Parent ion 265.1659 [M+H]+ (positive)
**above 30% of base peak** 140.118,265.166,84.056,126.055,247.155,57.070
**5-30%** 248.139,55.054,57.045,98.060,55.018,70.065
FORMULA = C13H20N4O2
FRAGMENTS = 248.139 C13H18N3O2+; 247.155 C13H19N4O+; 140.118 C7H14N3+; 126.055 C6H8NO2+; 98.060 C5H8NO+; 84.056 C3H6N3+; 57.070 C4H9+; 55.054 C4H7+
SMILES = CC(C)Cn1cc(NC(=O)C2CCNC(=O)C2)cn1
INSTRUMENT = Orbitrap ID-X, MSn scans merged into one pseudo-MS2
COLLISION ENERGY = NCE 15/20/30/40/60 merged
